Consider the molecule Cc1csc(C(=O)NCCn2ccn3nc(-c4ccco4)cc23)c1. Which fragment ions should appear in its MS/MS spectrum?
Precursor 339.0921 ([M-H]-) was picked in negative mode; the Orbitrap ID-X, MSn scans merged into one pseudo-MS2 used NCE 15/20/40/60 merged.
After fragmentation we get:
#1 mz:67.019 int:4 = C4H3O-
#2 mz:79.030 int:8
#3 mz:92.014 int:4
#4 mz:92.025 int:5
#5 mz:97.011 int:4 = C5H5S-
#6 mz:97.040 int:12
#7 mz:105.033 int:8 = C5H3N3-
#8 mz:115.030 int:12 = C7H3N2-
#9 mz:117.045 int:9 = C7H5N2-
#10 mz:118.041 int:6 = C6H4N3-
#11 mz:142.040 int:25 = C8H4N3-
#12 mz:144.056 int:10 = C8H6N3-
#13 mz:172.051 int:100 = C9H6N3O-
#14 mz:339.090 int:5 = C17H15N4O2S-
